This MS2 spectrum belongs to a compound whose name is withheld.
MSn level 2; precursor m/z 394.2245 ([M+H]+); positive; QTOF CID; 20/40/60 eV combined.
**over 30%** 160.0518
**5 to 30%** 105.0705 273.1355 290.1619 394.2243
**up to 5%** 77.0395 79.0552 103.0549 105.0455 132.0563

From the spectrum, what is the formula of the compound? C22H27N5O2
SMILES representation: Cc1ccn2ncc(C(=O)NCC3(NC(C)c4ccccc4)CCOCC3)c2n1
